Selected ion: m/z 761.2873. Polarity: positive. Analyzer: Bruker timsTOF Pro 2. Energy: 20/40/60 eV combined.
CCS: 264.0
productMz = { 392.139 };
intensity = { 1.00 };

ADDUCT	[2M+Na]+
NEUTRAL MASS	369.1489
FORMULA	C20H20FN3O3
